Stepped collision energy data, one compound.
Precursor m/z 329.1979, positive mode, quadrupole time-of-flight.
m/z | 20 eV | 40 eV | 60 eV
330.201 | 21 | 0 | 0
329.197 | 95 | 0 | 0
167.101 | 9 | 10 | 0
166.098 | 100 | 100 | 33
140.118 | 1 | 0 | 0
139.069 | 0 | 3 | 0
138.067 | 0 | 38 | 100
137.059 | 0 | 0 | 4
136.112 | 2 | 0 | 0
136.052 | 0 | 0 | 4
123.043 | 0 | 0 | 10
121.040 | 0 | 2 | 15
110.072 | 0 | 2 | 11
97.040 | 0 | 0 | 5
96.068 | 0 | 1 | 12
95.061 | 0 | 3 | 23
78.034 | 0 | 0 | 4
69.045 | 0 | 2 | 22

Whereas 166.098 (C8H12N3O+) is the most intense fragment under gentle conditions, 138.067 (C6H8N3O+) prevails under harsh ones.
- Adduct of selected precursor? [M+H]+
- MS2 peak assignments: 166.098 C8H12N3O+; 138.067 C6H8N3O+; 121.040 C6H5N2O+; 110.072 C5H8N3+; 96.068 C5H8N2+; 95.061 C5H7N2+
- From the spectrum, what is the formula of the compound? C18H24N4O2
- Propose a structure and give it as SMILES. CCn1nc(C)c(NC(=O)C(=O)Nc2c(C)cc(C)cc2C)c1C
